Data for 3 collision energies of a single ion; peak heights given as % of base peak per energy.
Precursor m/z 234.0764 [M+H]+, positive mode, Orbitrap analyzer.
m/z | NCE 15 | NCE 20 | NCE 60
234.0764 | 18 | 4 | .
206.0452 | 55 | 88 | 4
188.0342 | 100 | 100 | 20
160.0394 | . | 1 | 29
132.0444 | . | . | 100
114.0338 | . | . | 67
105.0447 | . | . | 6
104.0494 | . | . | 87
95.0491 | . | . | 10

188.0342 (C10H6NO3+) is most intense at low collision energy but is overtaken by 132.0444 (C8H6NO+) at high collision energy.
FORMULA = C12H11NO4
CLASS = Quinolines and derivatives / Quinolones and derivatives
SMILES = CCOC(=O)C1C(=O)C(=O)Nc2ccccc21
